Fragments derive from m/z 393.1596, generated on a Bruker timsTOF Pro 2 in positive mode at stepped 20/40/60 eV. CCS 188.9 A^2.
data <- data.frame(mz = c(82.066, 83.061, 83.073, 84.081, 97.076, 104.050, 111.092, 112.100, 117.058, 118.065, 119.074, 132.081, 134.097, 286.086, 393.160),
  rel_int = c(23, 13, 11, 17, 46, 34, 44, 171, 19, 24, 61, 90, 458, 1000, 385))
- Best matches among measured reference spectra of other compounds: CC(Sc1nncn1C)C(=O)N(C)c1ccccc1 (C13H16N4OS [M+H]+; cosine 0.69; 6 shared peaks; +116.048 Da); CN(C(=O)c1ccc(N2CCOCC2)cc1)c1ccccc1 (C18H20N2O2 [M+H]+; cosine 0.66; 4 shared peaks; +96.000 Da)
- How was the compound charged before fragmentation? [M+H]+
- Candidate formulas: C18H24N4O4S (+1.3 ppm), C19H17FN8O (+3.5 ppm), C17H27F2N2O2PS (+6.2 ppm), C20H28Cl2F2O (+9.7 ppm); 129 CHNOPSFCl formulas within 10 ppm
- Formula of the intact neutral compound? C18H24N4O4S
- Interpreted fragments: 286.086 C11H16N3O4S+; 134.097 C9H12N+; 112.100 C6H12N2+
- SMILES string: CN(CCN1CCN(S(=O)(=O)c2ccc(C(N)=O)o2)CC1)c1ccccc1
